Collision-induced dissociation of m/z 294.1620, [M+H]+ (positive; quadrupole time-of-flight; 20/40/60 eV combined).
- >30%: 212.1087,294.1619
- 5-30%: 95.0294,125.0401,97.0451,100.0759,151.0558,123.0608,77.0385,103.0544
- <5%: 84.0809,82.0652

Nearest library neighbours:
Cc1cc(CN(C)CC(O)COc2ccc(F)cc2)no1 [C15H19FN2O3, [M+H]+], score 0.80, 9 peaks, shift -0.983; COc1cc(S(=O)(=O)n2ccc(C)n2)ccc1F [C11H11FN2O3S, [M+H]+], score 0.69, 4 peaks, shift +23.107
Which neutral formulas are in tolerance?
C15H20FN3O2 (+2.6 ppm), C10H21ClFN7 (+5.5 ppm), C18H19N3O (+6.5 ppm), C10H20F5N3O (+7.1 ppm); 15 CHNOPSFCl formulas within 10 ppm
Proposed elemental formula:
C15H20FN3O2
Q: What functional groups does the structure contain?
alcohol, secondary amine, benzene ring, pyrazole, aryl fluoride
Give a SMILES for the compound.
Cc1cnn(CCNCC(O)COc2ccc(F)cc2)c1
